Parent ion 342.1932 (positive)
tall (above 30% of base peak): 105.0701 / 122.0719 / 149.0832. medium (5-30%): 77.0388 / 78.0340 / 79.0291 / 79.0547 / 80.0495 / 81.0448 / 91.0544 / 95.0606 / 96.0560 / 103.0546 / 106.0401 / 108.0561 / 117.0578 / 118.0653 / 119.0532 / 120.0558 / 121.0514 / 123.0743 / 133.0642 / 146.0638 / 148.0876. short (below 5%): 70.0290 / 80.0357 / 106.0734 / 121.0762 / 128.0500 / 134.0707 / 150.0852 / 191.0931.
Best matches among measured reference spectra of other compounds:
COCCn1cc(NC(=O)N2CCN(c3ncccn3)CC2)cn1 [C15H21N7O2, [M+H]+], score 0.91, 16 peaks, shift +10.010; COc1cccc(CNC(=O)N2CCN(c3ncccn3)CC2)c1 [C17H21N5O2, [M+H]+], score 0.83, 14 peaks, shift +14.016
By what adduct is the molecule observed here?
[M+H]+
Formula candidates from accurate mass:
C10H25ClFN9O (+1.4 ppm), C18H23N5O2 (+2.2 ppm), C15H27ClF3N3 (+4.0 ppm), C14H29ClFN3O3 (-6.5 ppm); 32 CHNOPSFCl formulas within 10 ppm
Which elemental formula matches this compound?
C18H23N5O2
Parent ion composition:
C18H24N5O2+
What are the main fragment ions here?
149.0832 C7H9N4+, 148.0876 C8H10N3+, 122.0719 C6H8N3+, 105.0701 C8H9+, 79.0291 C4H3N2+
Are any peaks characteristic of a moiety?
91.0544 = benzyl/tropylium
Connectivity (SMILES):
COCc1ccccc1CNC(=O)N1CCN(c2ncccn2)CC1
Identify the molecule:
N-{[2-(methoxymethyl)phenyl]methyl}-4-(pyrimidin-2-yl)piperazine-1-carboxamide
MS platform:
Bruker timsTOF Pro 2
Which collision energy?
60 eV
CCS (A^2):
182.5
